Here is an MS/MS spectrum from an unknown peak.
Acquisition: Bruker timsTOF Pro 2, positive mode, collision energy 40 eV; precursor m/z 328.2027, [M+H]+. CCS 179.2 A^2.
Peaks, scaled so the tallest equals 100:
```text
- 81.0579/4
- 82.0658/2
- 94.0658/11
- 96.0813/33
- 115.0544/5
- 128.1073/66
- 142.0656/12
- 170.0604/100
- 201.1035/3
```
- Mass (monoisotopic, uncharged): 327.1947
- Formula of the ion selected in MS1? C19H26N3O2+
- List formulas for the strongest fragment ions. 170.0604 C11H8NO+; 142.0656 C10H8N+; 128.1073 C7H14NO+; 96.0813 C6H10N+; 94.0658 C6H8N+
- The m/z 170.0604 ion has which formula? C11H8NO+
- What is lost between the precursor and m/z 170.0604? C8H18N2O
- Suggest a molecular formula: C19H25N3O2
- How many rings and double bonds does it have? 9
- Contained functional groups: amide; methoxy; tertiary amine; benzene ring; pyridine; pyrrolidine
- Which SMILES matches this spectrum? COC1CC(CN(C)C(=O)Cc2cnc3ccccc3c2)N(C)C1
